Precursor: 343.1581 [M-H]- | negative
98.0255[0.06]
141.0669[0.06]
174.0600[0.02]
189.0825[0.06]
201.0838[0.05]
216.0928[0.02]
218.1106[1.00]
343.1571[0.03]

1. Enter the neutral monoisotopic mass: 344.1649
2. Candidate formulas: C18H21FN4O2 (+1.5 ppm), C16H26FN2O3P (-3.3 ppm), C15H25ClF4N2 (+3.3 ppm), C16H20F4N4 (+8.6 ppm); 55 CHNOPSFCl formulas within 10 ppm
3. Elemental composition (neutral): C18H21FN4O2
4. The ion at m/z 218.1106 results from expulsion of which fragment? C6H7NO2
5. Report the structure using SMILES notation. Fc1cccc2[nH]c(C3CCN(C(=O)C4CC(=O)N(C)C4)CC3)nc12
6. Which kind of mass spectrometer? Bruker timsTOF Pro 2
7. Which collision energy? 40 eV
8. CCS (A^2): 188.1
